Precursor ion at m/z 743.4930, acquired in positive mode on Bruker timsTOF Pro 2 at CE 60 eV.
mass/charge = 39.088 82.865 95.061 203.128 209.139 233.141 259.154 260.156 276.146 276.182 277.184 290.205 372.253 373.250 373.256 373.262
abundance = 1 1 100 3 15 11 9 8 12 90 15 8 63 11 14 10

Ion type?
[2M+H]+
Report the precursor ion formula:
C38H59N14O2+
Fragment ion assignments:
372.253 C19H30N7O+, 276.182 C14H22N5O+, 259.154 C14H19N4O+, 233.141 C12H17N4O+, 203.128 C11H15N4+, 95.061 C5H7N2+
From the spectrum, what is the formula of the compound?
C19H29N7O
Annotation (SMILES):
Cc1nc(C(=O)N(Cc2cnn(C)c2)C(C)C)nc(N2CCC(N)C2)c1C
